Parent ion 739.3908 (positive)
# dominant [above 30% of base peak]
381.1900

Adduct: [2M+Na]+
Formula: C19H26N4O3
Fragments: 381.1900 C19H26N4NaO3+
Instrument: Bruker timsTOF Pro 2
Collision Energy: 40 eV
Ccs: 268.2
